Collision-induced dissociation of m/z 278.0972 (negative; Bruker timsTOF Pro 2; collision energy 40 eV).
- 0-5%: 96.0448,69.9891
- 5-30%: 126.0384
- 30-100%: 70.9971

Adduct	[M-H]-
Formula	C13H17N3O2S
Precursor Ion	C13H16N3O2S-
Smiles	CCc1nc(C)c(C(=O)NCc2c(C)noc2C)s1
